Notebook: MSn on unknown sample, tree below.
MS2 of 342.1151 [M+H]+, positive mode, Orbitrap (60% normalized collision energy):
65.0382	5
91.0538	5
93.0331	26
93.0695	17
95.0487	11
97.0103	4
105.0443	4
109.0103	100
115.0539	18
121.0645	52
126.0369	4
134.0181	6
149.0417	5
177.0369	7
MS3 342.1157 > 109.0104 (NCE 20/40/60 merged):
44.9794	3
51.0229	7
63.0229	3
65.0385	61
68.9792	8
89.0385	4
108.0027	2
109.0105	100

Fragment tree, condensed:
C19H20NO3S+ -(C13H15NO3)-> C6H5S+
FORMULA: C19H19NO3S
SMILES: CC(Oc1ccccc1)C(=O)NCC(c1ccsc1)c1ccco1
